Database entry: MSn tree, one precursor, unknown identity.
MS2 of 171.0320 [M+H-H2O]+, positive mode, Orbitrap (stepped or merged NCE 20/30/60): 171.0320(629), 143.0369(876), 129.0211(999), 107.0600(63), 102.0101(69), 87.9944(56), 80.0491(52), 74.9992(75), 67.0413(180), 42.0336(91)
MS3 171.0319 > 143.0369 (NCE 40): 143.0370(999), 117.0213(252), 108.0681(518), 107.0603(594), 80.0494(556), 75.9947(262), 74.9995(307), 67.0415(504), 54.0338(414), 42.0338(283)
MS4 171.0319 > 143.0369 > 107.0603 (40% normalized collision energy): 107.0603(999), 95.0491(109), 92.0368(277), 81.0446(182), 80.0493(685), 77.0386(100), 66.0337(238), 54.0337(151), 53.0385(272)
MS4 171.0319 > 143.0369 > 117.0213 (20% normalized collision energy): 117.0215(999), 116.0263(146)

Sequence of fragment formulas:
C7H8ClN2O+ -(CO)-> C6H8ClN2+ -(ClH)-> C6H7N2+
C7H8ClN2O+ -(CO)-> C6H8ClN2+ -(C2H2)-> C4H6ClN2+
formula: C7H9ClN2O2
smiles: Cn1cc(Cl)c(CCC(=O)O)n1
